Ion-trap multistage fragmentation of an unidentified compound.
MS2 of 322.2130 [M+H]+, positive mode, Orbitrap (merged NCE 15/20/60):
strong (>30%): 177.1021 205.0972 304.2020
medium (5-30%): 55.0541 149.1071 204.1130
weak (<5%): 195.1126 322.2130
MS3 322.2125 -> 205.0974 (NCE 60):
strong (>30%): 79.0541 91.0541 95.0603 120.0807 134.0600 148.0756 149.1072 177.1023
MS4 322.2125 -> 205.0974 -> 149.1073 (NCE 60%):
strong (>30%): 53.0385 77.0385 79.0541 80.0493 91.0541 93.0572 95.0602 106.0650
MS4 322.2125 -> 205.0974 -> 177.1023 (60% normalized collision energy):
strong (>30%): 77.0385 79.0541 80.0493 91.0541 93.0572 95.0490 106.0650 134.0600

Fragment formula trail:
C17H28N3O3+ -(C6H15NO)-> C11H13N2O2+ -(C2O2)-> C9H13N2+
C17H28N3O3+ -(C6H15NO)-> C11H13N2O2+ -(CO)-> C10H13N2O+
{"formula": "C17H27N3O3", "smiles": "CCC(C)C(CO)NC(=O)Cn1nc2c(cc1=O)CCCCC2"}
